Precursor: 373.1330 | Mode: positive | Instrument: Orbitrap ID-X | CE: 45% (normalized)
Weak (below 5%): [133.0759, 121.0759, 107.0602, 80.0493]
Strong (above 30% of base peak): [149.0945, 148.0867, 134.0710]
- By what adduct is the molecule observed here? [M+H]+
- Chemical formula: C18H20N4O3S
- MS2 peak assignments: 149.0945 C8H11N3+, 148.0867 C8H10N3+, 134.0710 C7H8N3+
- What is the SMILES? Cc1ncc(NS(=O)(=O)c2ccc3c(c2)CCCC(=O)N3)c(C2CC2)n1
